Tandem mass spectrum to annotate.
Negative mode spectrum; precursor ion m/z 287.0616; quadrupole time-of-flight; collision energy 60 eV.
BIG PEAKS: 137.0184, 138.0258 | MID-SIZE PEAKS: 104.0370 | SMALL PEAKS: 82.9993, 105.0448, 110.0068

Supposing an [M-H]- ion, M works out to 287.0616 + 1.0073 = 288.0689 Da.
Searched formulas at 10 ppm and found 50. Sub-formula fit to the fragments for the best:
C13H12N4O2S +2.7 ppm, 99%
C8H13ClN8S +5.7 ppm, 99%
C10H10F2N4O4 +6.5 ppm, 99%
C8H12F4N4OS +7.2 ppm, 100%
C6H12F3N6O2P -7.9 ppm, 100%
Fragment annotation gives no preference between C13H12N4O2S and C8H12F4N4OS; C13H12N4O2S is the formula (+2.7 ppm, RDBE 10).
Proposed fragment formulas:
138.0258 C6H6N2S-, loss of C7H5N2O2
137.0184 C6H5N2S-, loss of C7H6N2O2
110.0068 C5H4NS-, loss of C8H7N3O2
104.0370 C6H4N2-, loss of C7H7N2O2S
Give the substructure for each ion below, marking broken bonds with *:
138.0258 *Nc1nc2c(s1)CCC2
137.0184 *Nc1nc2c(s1)CCC2
Final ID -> NC(=O)c1ccc(C(=O)Nc2nc3c(s2)CCC3)nc1 | C13H12N4O2S
